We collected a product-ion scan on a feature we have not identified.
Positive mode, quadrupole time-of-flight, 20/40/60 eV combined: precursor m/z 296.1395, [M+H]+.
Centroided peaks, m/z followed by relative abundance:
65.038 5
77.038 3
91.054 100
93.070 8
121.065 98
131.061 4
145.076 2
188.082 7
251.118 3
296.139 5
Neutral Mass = 295.1321
Precursor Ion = C17H18N3O2+
Fragments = 188.082 C10H10N3O+, 121.065 C8H9O+, 93.070 C7H9+, 91.054 C7H7+, 65.038 C5H5+
Diagnostic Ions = 91.054 = benzyl/tropylium, 77.038 = phenyl
Formula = C17H17N3O2
Rdbe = 11
Groups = amide, methoxy, benzene ring, pyrazole
Smiles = COc1ccccc1CNC(=O)Cn1ncc2ccccc21
Name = 2-(1H-indazol-1-yl)-N-[(2-methoxyphenyl)methyl]acetamide
